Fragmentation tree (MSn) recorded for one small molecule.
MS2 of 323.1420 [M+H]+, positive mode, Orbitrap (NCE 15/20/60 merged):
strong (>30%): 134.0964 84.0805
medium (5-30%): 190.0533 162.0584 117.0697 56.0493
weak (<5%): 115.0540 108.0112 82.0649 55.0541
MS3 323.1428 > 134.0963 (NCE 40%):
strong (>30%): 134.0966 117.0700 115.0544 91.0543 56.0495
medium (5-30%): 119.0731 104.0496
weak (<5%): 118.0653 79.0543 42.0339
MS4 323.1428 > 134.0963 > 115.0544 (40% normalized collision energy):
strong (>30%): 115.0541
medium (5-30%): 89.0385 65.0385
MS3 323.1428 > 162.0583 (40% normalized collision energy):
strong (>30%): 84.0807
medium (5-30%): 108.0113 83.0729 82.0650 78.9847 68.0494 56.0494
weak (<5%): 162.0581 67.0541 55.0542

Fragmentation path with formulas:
C16H23N2O3S+ -(C7H11NO3S)-> C9H12N+ -(H5N)-> C9H7+
C16H23N2O3S+ -(C10H11NO)-> C6H12NO2S+
1. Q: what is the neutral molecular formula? C16H22N2O3S
2. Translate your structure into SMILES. CS(=O)(=O)N1CCC(C(=O)NC2(c3ccccc3)CC2)CC1
